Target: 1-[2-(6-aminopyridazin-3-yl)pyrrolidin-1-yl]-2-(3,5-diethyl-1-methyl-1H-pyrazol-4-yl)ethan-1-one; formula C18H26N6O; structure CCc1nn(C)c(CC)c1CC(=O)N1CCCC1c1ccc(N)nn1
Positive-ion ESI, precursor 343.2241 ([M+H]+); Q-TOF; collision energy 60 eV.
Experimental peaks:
strong (>30%): 151.124 [C9H15N2+] 123.092 [C7H11N2+]
medium (5-30%): 133.064 96.056 [C4H6N3+] 70.065 [C4H8N+] 135.092 [C8H11N2+] 121.077 [C7H9N2+]
Ion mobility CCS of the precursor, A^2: 184.5
